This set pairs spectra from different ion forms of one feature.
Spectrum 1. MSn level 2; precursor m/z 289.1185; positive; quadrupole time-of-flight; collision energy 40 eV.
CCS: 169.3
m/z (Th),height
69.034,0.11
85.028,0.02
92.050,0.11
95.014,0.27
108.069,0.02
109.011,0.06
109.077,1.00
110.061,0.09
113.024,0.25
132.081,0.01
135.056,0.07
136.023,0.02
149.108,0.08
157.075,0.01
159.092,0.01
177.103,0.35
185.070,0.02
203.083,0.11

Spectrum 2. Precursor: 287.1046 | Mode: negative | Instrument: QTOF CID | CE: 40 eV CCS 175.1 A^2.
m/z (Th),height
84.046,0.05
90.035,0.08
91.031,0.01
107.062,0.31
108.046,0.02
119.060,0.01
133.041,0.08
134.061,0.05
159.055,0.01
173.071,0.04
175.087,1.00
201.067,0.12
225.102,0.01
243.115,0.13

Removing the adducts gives 288.1112 from 289.1185 as [M+H]+; 288.1119 from 287.1046 as [M-H]-.
Provide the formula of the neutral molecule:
C15H16N2O4
What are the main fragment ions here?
from the [M+H]+ precursor, 177.103 C10H13N2O+, 113.024 C5H5O3+, 109.077 C6H9N2+, 95.014 C5H3O2+, 92.050 C6H6N+
Predicted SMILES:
O=C(Nc1cccc(NC(=O)C2(C(=O)O)CC2)c1)C1CC1
Which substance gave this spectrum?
1-[(3-cyclopropaneamidophenyl)carbamoyl]cyclopropane-1-carboxylic acid
